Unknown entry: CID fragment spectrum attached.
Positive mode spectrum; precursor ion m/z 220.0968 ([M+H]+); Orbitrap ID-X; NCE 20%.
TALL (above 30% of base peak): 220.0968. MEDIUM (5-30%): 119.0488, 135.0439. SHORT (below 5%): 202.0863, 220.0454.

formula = C12H13NO3
smiles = O=C(O)c1cccc(CN2CCCC2=O)c1
